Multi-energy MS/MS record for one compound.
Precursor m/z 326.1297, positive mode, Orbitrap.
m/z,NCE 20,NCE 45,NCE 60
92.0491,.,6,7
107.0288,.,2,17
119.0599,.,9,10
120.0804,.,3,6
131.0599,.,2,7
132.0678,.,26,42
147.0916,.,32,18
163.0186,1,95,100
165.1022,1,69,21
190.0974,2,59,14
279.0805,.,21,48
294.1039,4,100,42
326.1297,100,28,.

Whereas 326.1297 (C18H17FN3O2+) is the most intense fragment under gentle conditions, 163.0186 (C9H4FO2+) prevails under harsh ones.
{"adduct": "[M+H]+", "formula": "C18H16FN3O2", "smiles": "CCc1cc(C2CC2)nc(NC(=O)c2cc3cc(F)ccc3o2)n1", "name": "N-(4-Cyclopropyl-6-ethylpyrimidin-2-yl)-5-fluorobenzofuran-2-carboxamide"}
